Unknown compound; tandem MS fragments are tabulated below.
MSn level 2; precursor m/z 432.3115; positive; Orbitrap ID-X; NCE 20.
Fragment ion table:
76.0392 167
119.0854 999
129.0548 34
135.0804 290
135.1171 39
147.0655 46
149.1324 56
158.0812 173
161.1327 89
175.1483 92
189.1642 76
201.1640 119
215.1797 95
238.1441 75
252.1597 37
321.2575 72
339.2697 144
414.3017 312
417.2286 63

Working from [M+H-H2O]+: M = 432.3115 + 17.0033 = 449.3148 Da.
At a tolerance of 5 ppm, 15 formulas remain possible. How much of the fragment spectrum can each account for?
C19H43N7O3S 0.0 ppm, 82%
C26H43NO5 +1.5 ppm, 95%
C20H44N5O4P +3.8 ppm, 79%
C24H40FN5O2 -4.0 ppm, 80%
C19H43N7O3S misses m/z 129.0548; C26H43NO5 gets it as C6H9O3+.
Formula C26H43NO5 matches the most product ion signal (+1.5 ppm, 6 rings plus double bonds).
Fragment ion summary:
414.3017 C26H40NO3+, loss of water (H2O)
339.2697 C24H35O+, loss of C2H7NO3
201.1640 C15H21+, loss of C11H21NO4
158.0812 C7H12NO3+, loss of C19H30O
135.0804 C9H11O+, loss of C17H31NO3
119.0854 C9H11+, loss of C17H31NO4
76.0392 C2H6NO2+, loss of C24H36O2
Structure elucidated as CC(CCC(=O)NCC(=O)O)C1CCC2C3C(O)CC4CC(O)CCC4(C)C3CCC12C; its formula is C26H43NO5.
What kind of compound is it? Steroids and steroid derivatives / Bile acids, alcohols and derivatives
